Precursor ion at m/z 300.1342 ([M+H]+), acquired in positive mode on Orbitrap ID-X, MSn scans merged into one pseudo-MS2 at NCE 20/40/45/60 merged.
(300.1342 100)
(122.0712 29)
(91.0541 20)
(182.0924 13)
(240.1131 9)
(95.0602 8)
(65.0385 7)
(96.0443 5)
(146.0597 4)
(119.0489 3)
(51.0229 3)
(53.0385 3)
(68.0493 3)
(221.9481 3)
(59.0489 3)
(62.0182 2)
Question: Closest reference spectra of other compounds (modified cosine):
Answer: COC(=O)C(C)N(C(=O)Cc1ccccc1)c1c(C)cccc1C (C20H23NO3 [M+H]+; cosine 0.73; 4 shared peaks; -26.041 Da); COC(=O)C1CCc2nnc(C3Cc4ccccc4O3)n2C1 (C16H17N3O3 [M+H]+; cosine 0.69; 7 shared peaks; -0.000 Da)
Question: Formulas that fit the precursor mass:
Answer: C16H17N3O3 (-0.2 ppm), C8H19ClFN7O2 (-1.2 ppm), C8H21N5O5S (+2.0 ppm); 16 CHNOPSFCl formulas within 5 ppm
Question: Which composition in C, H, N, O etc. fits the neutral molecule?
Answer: C16H17N3O3
Question: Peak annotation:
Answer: 182.0924 C8H12N3O2+, 122.0712 C6H8N3+, 91.0541 C7H7+
Question: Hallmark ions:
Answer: 91.0541 = benzyl/tropylium
Question: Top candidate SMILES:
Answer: COC(=O)C1CCn2c(nnc2C2Cc3ccccc3O2)C1
